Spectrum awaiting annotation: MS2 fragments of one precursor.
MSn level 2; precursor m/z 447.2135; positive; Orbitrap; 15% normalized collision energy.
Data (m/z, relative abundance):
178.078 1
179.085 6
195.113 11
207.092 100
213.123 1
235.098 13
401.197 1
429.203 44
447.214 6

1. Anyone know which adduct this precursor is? [M+H]+
2. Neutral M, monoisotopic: 446.2066
3. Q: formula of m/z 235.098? C14H11N4+
4. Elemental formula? C24H26N6O3
5. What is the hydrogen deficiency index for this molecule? 15
6. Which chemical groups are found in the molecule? carboxylic acid; alcohol; benzene ring; imidazole
7. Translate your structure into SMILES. CCCc1nc(C(C)(C)O)c(C(=O)O)n1Cc1ccc(-c2ccccc2-c2nn[nH]n2)cc1
8. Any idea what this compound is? Olmesartan
